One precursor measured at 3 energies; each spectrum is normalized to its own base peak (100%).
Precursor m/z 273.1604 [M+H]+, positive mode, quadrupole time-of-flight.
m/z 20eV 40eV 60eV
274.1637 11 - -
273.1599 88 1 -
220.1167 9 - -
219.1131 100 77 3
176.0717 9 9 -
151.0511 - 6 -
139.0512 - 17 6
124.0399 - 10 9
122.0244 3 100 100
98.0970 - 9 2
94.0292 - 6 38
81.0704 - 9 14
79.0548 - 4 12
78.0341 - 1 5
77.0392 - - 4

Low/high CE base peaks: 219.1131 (C12H15N2O2+) / 122.0244 (C6H4NO2+).
fragments: 219.1131 C12H15N2O2+, 124.0399 C6H6NO2+, 122.0244 C6H4NO2+, 94.0292 C5H4NO+, 81.0704 C6H9+, 79.0548 C6H7+
formula: C16H20N2O2
smiles: O=C(c1ccc(OCC2CC2)nc1)N1CC2CCC1C2
name: 2-[6-(cyclopropylmethoxy)pyridine-3-carbonyl]-2-azabicyclo[2.2.1]heptane
